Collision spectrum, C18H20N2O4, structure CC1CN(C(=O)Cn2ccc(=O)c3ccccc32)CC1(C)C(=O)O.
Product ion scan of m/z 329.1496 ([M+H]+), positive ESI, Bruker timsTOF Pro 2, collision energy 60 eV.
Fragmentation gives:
Big peaks [> 30 %]: 96.081 98.097 130.066 156.103 | Mid-size peaks [5–30 %]: 79.055 80.050 81.058 81.071 110.097 131.050 132.045 146.060 158.060 159.068 | Small peaks [≤ 5 %]: 95.073 103.055 108.081 126.093 128.108 186.056
